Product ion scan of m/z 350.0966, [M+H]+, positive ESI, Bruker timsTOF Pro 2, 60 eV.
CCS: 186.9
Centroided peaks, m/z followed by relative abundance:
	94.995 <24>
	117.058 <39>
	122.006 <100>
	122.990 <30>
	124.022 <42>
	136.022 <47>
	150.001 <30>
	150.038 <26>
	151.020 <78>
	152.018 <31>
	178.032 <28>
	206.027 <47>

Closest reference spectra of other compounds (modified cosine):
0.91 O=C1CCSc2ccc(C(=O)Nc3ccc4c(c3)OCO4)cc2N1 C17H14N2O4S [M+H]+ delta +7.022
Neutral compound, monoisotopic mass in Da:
349.0885
Molecular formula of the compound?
C19H15N3O2S
Note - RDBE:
14
Molecular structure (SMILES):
O=C1CCSc2ccc(C(=O)Nc3cccc4cccnc34)cc2N1
